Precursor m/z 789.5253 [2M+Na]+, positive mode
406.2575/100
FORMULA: C22H33N5O
PRECURSOR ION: C44H66N10NaO2+
INSTRUMENT: Bruker timsTOF Pro 2
COLLISION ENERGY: 40 eV
CCS: 278.8
